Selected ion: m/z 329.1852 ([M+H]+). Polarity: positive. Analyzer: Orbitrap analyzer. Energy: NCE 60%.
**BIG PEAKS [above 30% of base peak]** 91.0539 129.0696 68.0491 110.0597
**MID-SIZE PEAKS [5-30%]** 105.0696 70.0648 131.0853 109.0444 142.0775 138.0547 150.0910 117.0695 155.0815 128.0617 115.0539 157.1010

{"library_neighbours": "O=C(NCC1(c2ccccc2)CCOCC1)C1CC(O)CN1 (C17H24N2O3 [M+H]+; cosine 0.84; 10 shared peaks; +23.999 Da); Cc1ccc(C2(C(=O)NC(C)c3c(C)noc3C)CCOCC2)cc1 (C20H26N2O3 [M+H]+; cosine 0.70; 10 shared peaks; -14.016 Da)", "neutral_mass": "328.1787", "formula": "C19H24N2O3", "fragments": "129.0696 C10H9+; 110.0597 C6H8NO+; 105.0696 C8H9+; 91.0539 C7H7+; 68.0491 C4H6N+", "smiles": "Cc1noc(C)c1CC(=O)NCC1(c2ccccc2)CCOCC1"}
